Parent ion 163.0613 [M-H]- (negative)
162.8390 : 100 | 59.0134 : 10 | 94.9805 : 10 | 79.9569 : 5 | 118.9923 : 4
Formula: C6H12O5
Fragments: 59.0134 C2H3O2-
Class: Organooxygen compounds / Carbohydrates and carbohydrate conjugates
Smiles: CC1OC(O)C(O)C(O)C1O
Name: alpha-L-Rhamnose
Reported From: Dipsacus azureus
Instrument: Orbitrap ID-X
Collision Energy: merged NCE 20/30/60
